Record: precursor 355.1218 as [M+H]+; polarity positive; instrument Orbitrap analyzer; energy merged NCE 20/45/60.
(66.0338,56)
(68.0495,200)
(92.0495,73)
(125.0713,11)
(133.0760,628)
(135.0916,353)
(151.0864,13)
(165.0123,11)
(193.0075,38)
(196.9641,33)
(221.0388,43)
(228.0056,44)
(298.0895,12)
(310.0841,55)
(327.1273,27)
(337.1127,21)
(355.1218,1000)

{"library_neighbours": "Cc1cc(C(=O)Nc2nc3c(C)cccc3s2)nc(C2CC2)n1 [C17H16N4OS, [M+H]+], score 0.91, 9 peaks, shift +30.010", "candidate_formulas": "C15H22ClF3N2S (+0.3 ppm), C18H18N4O2S (-1.5 ppm), C17H22O6S (+2.3 ppm), C11H21ClFN6O2P (+2.6 ppm); 47 CHNOPSFCl formulas within 5 ppm", "formula": "C18H18N4O2S", "fragments": "193.0075 C8H5N2O2S+; 135.0916 C8H11N2+; 133.0760 C8H9N2+", "smiles": "CCOc1ccc2nc(NC(=O)c3cc(C)nc(C4CC4)n3)sc2c1"}
